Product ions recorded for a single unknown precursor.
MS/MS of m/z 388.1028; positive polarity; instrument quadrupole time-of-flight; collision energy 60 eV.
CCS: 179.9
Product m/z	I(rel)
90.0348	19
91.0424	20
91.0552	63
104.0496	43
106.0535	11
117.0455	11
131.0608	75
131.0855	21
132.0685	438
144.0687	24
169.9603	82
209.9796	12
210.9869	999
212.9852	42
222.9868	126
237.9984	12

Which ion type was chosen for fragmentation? [M+H]+. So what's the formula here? C19H22BrN3O. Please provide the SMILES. Cc1cc(Br)cn2c(CNCC(C)(CO)c3ccccc3)cnc12. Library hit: 3-[({6-bromo-8-methylimidazo[1,2-a]pyridin-3-yl}methyl)amino]-2-methyl-2-phenylpropan-1-ol.
